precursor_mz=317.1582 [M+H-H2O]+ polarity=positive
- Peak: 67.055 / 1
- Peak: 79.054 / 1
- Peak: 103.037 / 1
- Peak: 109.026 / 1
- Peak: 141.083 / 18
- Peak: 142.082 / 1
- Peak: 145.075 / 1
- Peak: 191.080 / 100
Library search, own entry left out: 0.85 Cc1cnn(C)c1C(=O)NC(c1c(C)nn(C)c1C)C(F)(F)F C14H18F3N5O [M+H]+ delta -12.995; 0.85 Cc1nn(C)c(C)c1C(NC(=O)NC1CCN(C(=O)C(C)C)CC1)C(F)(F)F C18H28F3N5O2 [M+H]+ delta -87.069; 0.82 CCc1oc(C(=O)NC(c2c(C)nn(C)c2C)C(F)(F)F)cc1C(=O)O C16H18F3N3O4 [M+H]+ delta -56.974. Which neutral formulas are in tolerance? C14H21F3N4O2 (-0.5 ppm), C12H26N6OS2 (+1.6 ppm), C11H23ClN8O2 (-5.3 ppm), C13H26ClF3N2O2 (-6.0 ppm), C16H30O3S2 (-6.4 ppm); 37 CHNOPSFCl formulas within 10 ppm. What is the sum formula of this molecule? C14H21F3N4O2. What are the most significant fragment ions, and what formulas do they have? 191.080 C8H10F3N2+. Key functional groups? alcohol, urea, pyrazole, trifluoromethyl. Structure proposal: Cc1nn(C)c(C)c1C(NC(=O)NCC1(CO)CC1)C(F)(F)F. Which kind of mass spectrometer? Bruker timsTOF Pro 2. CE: 40 eV. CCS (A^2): 168.2.
